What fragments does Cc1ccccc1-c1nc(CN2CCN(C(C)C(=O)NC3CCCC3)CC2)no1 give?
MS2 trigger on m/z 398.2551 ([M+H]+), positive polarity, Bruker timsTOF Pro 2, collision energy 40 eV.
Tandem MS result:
82.066 [8], 83.062 [2],
96.045 [3], 97.077 [6],
98.085 [49], 109.077 [2],
112.100 [6], 113.072 [2],
113.108 [8], 119.050 [8],
125.108 [100], 127.124 [5],
153.103 [3], 164.108 [6],
238.193 [39], 267.161 [7],
285.172 [76]
